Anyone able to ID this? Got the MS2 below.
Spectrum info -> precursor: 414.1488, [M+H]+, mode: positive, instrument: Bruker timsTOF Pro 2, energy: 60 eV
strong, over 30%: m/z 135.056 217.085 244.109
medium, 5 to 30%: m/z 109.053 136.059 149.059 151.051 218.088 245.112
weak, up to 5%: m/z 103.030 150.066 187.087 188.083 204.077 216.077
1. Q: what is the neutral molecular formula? C21H23N3O4S
2. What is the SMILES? COc1cc(-c2noc(C3(S(=O)(=O)c4cc(C)ccc4C)CCCC3)n2)ccn1
